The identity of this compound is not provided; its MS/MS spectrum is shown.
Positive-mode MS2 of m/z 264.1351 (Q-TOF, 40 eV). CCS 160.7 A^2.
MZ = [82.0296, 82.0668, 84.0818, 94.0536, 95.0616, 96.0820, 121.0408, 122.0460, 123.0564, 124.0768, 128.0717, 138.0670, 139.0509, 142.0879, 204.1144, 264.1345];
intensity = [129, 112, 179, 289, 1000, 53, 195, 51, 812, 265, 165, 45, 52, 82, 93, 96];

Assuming [M+H]+, subtracting the adduct gives 264.1351 - 1.0073 = 263.1278 Da for the neutral.
Q: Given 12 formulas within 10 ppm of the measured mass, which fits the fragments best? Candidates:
C10H18FN3O4 -1.2 ppm, 63%
C13H17N3O3 +3.2 ppm, 95%
C8H18ClN7O +6.4 ppm, 56%
C7H18N7O2P +7.1 ppm, 90%
C10H21N3O3S -9.6 ppm, 61%
Fragment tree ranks C13H17N3O3 first (+3.2 ppm, RDBE 7).
Which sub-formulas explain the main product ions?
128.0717 C6H10NO2+, loss of C7H8N2O
124.0768 C7H10NO+, loss of C6H8N2O2
123.0564 C6H7N2O+, loss of C7H11NO2
121.0408 C6H5N2O+, loss of C7H13NO2
95.0616 C5H7N2+, loss of C8H11NO3
94.0536 C5H6N2+, loss of C8H12NO3
84.0818 C5H10N+, loss of C8H8N2O3; tetrahydropyridinium (piperidine type)
Putative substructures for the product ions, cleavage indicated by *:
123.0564 *C(=O)c1cnnc(C)c1
121.0408 *C(=O)c1cnnc(C)c1
95.0616 *c1cnnc(C)c1
94.0536 *c1cnnc(C)c1
The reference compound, Cc1cc(C(=O)N2CCCCC2CC(=O)O)cnn1, has the formula C13H17N3O3.
